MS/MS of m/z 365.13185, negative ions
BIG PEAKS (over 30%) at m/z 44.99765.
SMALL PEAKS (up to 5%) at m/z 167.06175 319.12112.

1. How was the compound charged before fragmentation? [M+HCOO]-
2. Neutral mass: 320.1336
3. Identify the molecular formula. C17H18F2N2O2
4. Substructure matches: methoxy, urea, benzene ring, aryl fluoride
5. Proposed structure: O(C)C(CNC(=O)NCc1ccc(F)cc1)c1cccc(F)c1
6. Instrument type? Orbitrap ID-X
7. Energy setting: NCE 20
